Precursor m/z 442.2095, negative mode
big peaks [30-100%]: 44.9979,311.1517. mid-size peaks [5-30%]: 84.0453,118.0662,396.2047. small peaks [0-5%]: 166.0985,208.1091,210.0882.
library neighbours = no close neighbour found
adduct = [M+HCOO]-
neutral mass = 397.2114
formula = C21H27N5O3
smiles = c1ccc(C(CN2CCCC2=O)NC(=O)Nc2cnn(CC3CCCO3)c2)cc1
instrument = Orbitrap ID-X
collision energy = 20% (normalized)
